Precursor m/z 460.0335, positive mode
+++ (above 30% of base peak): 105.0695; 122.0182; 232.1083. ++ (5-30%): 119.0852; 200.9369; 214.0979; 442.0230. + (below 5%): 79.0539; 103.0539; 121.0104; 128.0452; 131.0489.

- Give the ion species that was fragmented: [M+H]+
- MONOISOTOPIC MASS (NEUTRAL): 459.0252
- Which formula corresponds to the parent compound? C20H18BrN3O3S
- Which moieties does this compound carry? carboxylic acid, amide, thioether, benzene ring, pyrazole, aryl bromide
- Give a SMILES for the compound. O=C(CSc1ccc(Br)cc1)Nc1cn(CCc2ccccc2)nc1C(=O)O
- Instrument: Orbitrap ID-X
- CE: stepped or merged NCE 15/20/60
